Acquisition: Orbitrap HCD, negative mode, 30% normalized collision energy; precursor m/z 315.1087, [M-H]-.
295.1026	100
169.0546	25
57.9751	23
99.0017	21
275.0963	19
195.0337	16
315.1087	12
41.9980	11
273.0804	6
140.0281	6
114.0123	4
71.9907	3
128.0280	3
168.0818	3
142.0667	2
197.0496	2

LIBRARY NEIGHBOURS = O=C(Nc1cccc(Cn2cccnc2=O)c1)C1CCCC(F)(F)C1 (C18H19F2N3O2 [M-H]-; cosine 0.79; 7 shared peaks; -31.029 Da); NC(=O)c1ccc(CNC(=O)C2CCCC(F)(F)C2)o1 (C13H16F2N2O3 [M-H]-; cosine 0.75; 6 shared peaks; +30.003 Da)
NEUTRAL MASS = 316.1169
FORMULA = C13H18F2N4OS
DIAGNOSTIC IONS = 41.9980 = cyanate
SMILES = Cc1nnc(N2CC(NC(=O)C3CCC(F)(F)CC3)C2)s1
